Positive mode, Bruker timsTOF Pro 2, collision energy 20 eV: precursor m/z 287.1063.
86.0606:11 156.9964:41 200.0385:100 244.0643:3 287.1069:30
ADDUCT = [M+H]+
FORMULA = C12H18N2O4S
PRECURSOR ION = C12H19N2O4S+
NAME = 2-[4-(morpholine-4-sulfonyl)phenoxy]ethan-1-amine
SMILES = NCCOc1ccc(S(=O)(=O)N2CCOCC2)cc1
